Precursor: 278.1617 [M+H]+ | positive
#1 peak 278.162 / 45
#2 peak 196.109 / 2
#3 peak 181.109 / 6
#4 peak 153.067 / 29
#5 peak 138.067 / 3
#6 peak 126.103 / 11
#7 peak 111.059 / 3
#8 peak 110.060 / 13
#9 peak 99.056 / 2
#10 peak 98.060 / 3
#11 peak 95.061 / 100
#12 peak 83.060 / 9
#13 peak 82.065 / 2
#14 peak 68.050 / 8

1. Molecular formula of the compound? C13H19N5O2
2. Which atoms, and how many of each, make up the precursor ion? C13H20N5O2+
3. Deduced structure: Cc1noc(C)c1CNC(=O)N(C)Cc1cnn(C)c1
4. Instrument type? Bruker timsTOF Pro 2
5. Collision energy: 20/40/60 eV combined
6. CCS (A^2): 156.4
